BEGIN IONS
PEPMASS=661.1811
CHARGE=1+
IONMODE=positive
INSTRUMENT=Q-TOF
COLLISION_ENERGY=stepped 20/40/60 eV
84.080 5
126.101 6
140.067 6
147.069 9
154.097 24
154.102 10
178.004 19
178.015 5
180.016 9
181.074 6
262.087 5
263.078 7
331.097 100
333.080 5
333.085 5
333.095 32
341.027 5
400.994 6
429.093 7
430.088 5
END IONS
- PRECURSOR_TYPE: [2M+H]+
- Identify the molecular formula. C16H15ClN4O2
- Key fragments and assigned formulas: 178.004 C9H5ClNO+; 154.097 C7H12N3O+; 126.101 C6H12N3+; 84.080 C5H10N+
- Deduced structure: c1cc(Cl)cc2cc(C(=O)N3CCCCC3c3ncon3)[nH]c12
